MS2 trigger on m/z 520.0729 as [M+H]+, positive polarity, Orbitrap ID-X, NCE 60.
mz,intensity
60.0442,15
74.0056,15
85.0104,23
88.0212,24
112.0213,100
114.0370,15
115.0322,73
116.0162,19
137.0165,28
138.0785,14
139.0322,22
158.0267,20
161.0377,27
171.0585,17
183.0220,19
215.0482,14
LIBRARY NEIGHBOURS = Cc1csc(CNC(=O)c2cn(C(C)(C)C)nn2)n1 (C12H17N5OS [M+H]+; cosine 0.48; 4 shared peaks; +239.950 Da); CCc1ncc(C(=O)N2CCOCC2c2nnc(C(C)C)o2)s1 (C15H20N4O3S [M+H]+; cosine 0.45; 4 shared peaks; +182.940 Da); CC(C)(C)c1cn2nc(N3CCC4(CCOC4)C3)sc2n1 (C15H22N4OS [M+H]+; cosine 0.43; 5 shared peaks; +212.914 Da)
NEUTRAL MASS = 519.0665
FORMULA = C16H21N7O7S3
CLASS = Lactams / Beta lactams
GROUPS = carboxylic acid, amide, lactam, methoxy, primary amine, thioether
SMILES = n1(C)nnnc1SCC1=C(C(=O)O)N2C(=O)C(NC(=O)CSCC(N)C(=O)O)(OC)C2SC1
NAME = Cefminox
